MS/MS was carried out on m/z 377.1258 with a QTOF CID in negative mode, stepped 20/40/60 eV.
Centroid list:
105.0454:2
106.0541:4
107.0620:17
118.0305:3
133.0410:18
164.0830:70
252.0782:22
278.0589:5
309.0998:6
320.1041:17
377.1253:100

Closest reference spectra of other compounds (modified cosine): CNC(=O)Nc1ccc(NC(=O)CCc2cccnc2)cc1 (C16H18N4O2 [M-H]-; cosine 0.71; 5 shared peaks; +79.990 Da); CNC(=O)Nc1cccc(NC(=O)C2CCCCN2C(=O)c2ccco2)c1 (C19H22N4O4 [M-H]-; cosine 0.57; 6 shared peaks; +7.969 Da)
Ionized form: [M-H]-
Candidate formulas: C20H18N4O4 (+0.7 ppm), C9H24Cl2N8O4 (+8.8 ppm), C15H30Cl2FO3P (+9.8 ppm); 122 CHNOPSFCl formulas within 10 ppm
Which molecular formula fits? C20H18N4O4
Molecular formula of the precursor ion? C20H17N4O4-
Fragmentation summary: 252.0782 C14H10N3O2-, 164.0830 C8H10N3O-, 133.0410 C7H5N2O-
Identify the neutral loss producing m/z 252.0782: C6H7NO2
Best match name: N-[2-({4-[(methylcarbamoyl)amino]phenyl}carbamoyl)phenyl]furan-2-carboxamide
Compound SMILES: CNC(=O)Nc1ccc(NC(=O)c2ccccc2NC(=O)c2ccco2)cc1
